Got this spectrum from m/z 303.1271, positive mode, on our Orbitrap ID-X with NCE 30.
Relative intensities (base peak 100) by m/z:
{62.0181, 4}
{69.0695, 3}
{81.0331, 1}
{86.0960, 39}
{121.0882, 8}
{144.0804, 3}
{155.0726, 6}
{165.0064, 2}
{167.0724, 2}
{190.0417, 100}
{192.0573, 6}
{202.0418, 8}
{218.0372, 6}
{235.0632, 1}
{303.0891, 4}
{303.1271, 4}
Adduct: [M+H]+
Formula: C17H19ClN2O
Smiles: C1(NC(=O)Cc2cccn2-c2ccc(Cl)cc2)CCCC1
